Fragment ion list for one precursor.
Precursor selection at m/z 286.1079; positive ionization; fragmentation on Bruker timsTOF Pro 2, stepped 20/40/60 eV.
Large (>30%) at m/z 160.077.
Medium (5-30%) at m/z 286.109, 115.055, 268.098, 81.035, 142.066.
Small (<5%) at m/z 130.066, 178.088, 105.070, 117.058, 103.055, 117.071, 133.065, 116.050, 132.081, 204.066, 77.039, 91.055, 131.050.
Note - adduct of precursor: [M+H]+
Q: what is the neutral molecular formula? C16H15NO4
Structure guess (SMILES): O=C(O)c1cccc2c1CN(C(=O)Cc1ccoc1)CC2
What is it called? 2-[2-(furan-3-yl)acetyl]-1,2,3,4-tetrahydroisoquinoline-8-carboxylic acid
